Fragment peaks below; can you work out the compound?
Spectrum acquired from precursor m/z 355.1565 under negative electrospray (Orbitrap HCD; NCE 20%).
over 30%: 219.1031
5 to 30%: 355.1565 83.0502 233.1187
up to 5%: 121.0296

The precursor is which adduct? [M-H]-
Which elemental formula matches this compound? C21H24O5
Functional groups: ketone; phenol; methoxy; benzene ring
What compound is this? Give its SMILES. COc1cc(CCC=CC(=O)CCc2ccc(O)c(OC)c2)ccc1O
Substance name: Gingerenone A
